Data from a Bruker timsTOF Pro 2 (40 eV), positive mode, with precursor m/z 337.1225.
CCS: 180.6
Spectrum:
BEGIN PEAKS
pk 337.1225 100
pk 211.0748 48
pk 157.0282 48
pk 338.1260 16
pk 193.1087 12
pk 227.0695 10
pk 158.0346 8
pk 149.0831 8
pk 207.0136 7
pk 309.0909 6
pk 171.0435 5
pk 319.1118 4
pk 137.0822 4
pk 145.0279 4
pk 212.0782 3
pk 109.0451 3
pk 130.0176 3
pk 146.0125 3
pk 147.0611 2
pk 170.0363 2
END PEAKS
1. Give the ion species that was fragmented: [M+H]+
2. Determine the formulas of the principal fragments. 309.0909 C14H15ClFN4O+, 227.0695 C9H12ClN4O+, 211.0748 C9H12ClN4+, 193.1087 C9H13N4O+, 171.0435 C6H8ClN4+
3. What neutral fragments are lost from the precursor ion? C2H4 (ethylene) to 309.0909
4. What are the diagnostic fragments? 109.0451 = fluorobenzyl
5. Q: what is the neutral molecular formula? C16H18ClFN4O
6. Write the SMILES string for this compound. Nc1ncnc(N2CCC(O)(Cc3cccc(F)c3)CC2)c1Cl
